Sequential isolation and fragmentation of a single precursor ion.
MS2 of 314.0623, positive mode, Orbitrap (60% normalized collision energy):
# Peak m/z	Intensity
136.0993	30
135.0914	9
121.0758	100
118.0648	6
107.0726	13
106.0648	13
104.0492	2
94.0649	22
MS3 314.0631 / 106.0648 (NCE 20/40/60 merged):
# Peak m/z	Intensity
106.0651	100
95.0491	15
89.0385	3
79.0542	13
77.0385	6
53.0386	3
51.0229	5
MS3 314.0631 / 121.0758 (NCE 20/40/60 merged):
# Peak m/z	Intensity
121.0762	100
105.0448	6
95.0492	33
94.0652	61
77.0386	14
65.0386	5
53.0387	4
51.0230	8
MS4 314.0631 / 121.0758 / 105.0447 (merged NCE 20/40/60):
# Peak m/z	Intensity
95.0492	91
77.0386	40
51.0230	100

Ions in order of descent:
C12H16N3O3S2+, minus C5H8N2O3S2 gives C7H8N+
C12H16N3O3S2+, minus C5H7NO3S2 gives C7H9N2+, minus CH4 gives C6H5N2+
{"adduct": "[M+H]+", "formula": "C12H15N3O3S2", "smiles": "COc1cc(S(=O)(=O)Nc2ccccc2N(C)C)sn1"}
